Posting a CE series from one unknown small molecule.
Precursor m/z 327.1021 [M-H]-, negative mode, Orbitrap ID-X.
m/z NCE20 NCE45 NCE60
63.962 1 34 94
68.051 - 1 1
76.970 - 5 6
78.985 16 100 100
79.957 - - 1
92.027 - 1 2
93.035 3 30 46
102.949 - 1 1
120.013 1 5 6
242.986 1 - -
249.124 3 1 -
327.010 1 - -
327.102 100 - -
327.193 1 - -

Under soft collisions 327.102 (C14H19N2O5S-) leads; under hard collisions 78.985 (CH3O2S-) leads.
Formula	C14H20N2O5S
Smiles	C1CN(CCOc2cccc(C(=O)O)c2)CCN1S(C)(=O)=O
